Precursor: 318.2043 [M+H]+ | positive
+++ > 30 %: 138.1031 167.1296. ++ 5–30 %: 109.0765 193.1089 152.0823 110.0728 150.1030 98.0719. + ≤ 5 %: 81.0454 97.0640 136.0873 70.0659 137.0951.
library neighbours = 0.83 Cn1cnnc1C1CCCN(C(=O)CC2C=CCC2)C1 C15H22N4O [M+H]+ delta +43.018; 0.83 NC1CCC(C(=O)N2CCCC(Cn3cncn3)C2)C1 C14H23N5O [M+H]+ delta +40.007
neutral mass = 317.1964
formula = C15H23N7O
groups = urea; piperidine; pyrazole
smiles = Cn1cnnc1C1CCCN(C(=O)NCCCn2cccn2)C1
name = 3-(4-methyl-4H-1,2,4-triazol-3-yl)-N-[3-(1H-pyrazol-1-yl)propyl]piperidine-1-carboxamide
instrument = Bruker timsTOF Pro 2
collision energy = 40 eV
ccs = 171.5
